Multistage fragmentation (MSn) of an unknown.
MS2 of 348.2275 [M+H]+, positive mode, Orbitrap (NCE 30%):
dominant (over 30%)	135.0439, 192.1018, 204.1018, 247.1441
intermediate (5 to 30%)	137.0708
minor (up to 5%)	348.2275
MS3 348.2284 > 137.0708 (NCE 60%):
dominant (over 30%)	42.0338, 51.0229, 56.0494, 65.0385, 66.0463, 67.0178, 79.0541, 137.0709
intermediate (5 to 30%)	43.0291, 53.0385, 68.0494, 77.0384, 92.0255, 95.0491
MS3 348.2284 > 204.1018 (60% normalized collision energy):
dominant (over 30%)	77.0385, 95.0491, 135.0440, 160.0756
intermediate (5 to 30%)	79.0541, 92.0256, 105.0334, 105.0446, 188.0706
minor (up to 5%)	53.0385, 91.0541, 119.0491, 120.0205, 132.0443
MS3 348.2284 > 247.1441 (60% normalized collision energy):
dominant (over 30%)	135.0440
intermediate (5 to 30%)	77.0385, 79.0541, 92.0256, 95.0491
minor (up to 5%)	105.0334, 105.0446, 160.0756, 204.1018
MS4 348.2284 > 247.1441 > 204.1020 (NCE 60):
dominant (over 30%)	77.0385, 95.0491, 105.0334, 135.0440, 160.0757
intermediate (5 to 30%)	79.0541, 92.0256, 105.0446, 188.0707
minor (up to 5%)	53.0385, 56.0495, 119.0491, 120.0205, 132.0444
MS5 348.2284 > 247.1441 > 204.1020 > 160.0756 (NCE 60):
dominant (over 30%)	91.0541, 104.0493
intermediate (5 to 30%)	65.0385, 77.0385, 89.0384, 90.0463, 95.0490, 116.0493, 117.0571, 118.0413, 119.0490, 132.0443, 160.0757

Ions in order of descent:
C19H30N3O3+ -(C12H21NO2)-> C7H9N2O+
C19H30N3O3+ -(C7H16N2O)-> C12H14NO2+
C19H30N3O3+ -(C5H11NO)-> C14H19N2O2+ -(C2H5N)-> C12H14NO2+ -(C2H4O)-> C10H10NO+
What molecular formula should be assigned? C19H29N3O3
Suggested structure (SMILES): CCN(CC)C(=O)CN1CCCN(C(=O)c2ccccc2OC)CC1
